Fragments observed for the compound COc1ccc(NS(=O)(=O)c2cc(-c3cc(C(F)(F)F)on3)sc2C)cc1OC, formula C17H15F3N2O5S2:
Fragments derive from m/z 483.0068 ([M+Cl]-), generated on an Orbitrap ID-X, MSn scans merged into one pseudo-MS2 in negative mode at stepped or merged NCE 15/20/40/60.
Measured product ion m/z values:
**above 30% of base peak** 65.998 [C3NO-],136.001 [C4HF3NO-]
**5-30%** 447.030 [C17H14F3N2O5S2-]
